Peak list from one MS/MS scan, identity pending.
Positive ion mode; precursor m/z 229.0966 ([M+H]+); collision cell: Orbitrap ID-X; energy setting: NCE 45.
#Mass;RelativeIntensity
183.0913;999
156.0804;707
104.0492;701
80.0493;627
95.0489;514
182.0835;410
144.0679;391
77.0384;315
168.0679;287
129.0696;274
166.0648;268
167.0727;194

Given [M+H]+, one obtains M = 229.0966 - 1.0073 = 228.0893 Da.
With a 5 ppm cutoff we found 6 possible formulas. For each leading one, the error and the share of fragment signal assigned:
C10H16ClF3 +0.3 ppm, 0%
C8H13ClN6 +1.3 ppm, 29%
C13H12N2O2 -2.4 ppm, 100%
C5H14ClFN6O -3.7 ppm, 27%
C6H9FN8O +4.3 ppm, 67%
m/z 183.0913: C12H11N2+ (C13H12N2O2); unassigned (C6H9FN8O).
Highest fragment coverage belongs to C13H12N2O2, which deviates by -2.4 ppm and has RDBE 9.
Annotated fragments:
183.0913 C12H11N2+, loss of formic acid (or H2O + CO) (CH2O2)
182.0835 C12H10N2+, loss of CH3O2
168.0679 C11H8N2+, loss of C2H5O2
166.0648 C12H8N+, loss of CH5NO2
156.0804 C11H10N+, loss of C2H3NO2
144.0679 C9H8N2+, loss of C4H5O2
77.0384 C6H5+, loss of C7H8N2O2; phenyl
Substructures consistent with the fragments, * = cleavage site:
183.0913 *C1CC1c1cnn(-c2ccccc2)c1
182.0835 *C1CC1c1cnn(-c2ccccc2)c1
168.0679 *CC(*)c1cnn(-c2ccccc2)c1
144.0679 *c1cnn(-c2ccccc2)c1
Final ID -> O=C(O)C1CC1c1cnn(-c2ccccc2)c1 | C13H12N2O2
